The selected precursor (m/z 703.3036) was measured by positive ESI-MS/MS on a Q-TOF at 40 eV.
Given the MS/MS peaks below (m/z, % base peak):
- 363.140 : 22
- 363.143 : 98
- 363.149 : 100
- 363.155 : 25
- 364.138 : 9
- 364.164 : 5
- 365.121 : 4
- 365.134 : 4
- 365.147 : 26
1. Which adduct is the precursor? [2M+Na]+
2. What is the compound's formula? C15H24N4O3S
